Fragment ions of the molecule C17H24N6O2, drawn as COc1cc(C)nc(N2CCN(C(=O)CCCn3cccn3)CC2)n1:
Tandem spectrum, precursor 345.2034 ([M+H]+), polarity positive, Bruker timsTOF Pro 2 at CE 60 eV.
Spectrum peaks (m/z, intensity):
Tall (> 30 %): 123.0562, 192.1136 | Medium (5–30 %): 109.0768, 121.0639, 149.0589, 165.0782, 166.0979, 193.1124
CCS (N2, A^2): 175.8
